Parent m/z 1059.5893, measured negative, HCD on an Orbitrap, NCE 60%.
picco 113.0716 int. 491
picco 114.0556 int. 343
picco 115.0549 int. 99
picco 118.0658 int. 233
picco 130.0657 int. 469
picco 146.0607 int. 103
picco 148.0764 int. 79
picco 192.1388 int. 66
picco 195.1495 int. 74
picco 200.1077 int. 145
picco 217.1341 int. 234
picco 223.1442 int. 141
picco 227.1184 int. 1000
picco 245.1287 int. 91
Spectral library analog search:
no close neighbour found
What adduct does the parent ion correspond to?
[M+HCOO]-
Formula:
C58H78N8O8
What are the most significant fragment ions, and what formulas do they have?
223.1442 C12H19N2O2-; 195.1495 C11H19N2O-
Enter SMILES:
CNC(C)C(=O)NC(C(=O)N1CCCC1C(=O)NC1c2ccccc2CC1OCC#CC#CCOC1Cc2ccccc2C1NC(=O)C1CCCN1C(=O)C(NC(=O)C(C)NC)C1CCCCC1)C1CCCCC1
